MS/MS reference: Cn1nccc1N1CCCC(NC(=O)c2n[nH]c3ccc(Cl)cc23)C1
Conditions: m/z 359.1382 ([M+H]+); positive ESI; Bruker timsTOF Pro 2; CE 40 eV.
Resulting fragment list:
strong (>30%): 164.1192
medium (5-30%): 95.0617 96.0570 108.0574 110.0725 136.0882 149.0957 179.0017 181.1460 262.0748
weak (<5%): 123.0929 359.1393
Ion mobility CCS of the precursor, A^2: 184.1
